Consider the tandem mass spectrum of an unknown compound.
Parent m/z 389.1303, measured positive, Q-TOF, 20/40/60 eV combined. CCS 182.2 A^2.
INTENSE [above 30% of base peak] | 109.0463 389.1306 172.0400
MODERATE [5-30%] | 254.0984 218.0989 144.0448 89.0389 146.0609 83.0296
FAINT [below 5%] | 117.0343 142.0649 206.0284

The [M+H]+ assignment implies a neutral mass of 389.1303 - 1.0073 = 388.1230 Da.
Of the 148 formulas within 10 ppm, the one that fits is C23H17FN2O3 (+1.8 ppm, RDBE 16).
Given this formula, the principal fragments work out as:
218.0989 C13H13FNO+, loss of C10H5NO2
144.0448 C9H6NO+, loss of C14H12FNO2
109.0463 C7H6F+, loss of C16H12N2O3; fluorobenzyl
89.0389 C7H5+, loss of C16H13FN2O3
Bond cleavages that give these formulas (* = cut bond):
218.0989 *Nc1cccc(OCc2cccc(F)c2)c1
144.0448 *c1c[nH]c(=O)c2ccccc12
109.0463 *Cc1cccc(F)c1
89.0389 *Cc1cccc(*)c1
These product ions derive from O=C(Nc1cccc(OCc2cccc(F)c2)c1)c1c[nH]c(=O)c2ccccc12, molecular formula C23H17FN2O3.
